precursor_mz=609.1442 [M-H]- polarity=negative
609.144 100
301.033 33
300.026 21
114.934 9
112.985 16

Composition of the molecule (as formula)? C27H30O16. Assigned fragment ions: 301.033 C15H9O7-, 300.026 C15H8O7-. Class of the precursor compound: Flavonoid glycosides. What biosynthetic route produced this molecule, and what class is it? Shikimates and Phenylpropanoids / Flavonoids. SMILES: CC1OC(OCC2OC(Oc3c(-c4ccc(O)c(O)c4)oc4cc(O)cc(O)c4c3=O)C(O)C(O)C2O)C(O)C(O)C1O. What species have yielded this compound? Hypericum perforatum, Styphnolobium japonicum, Vitis vinifera, Ginkgo biloba, among others. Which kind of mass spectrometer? Orbitrap ID-X. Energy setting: NCE 20.
